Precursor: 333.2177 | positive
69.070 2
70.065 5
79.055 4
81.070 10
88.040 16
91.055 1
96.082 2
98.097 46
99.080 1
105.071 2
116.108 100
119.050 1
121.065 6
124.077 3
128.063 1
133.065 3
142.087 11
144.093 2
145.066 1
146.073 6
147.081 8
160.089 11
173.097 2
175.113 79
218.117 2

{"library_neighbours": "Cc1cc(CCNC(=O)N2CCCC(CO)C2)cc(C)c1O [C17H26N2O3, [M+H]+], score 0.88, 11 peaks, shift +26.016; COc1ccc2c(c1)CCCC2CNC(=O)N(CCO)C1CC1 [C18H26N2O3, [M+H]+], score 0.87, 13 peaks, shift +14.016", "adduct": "[M+H]+", "formula": "C19H28N2O3", "rdbe": "7", "smiles": "COc1ccc2c(c1)CCCC2CNC(=O)N1CCCC(CO)C1", "name": "3-(hydroxymethyl)-N-[(6-methoxy-1,2,3,4-tetrahydronaphthalen-1-yl)methyl]piperidine-1-carboxamide", "instrument": "Bruker timsTOF Pro 2", "collision_energy": "40 eV", "ccs": "175.3"}
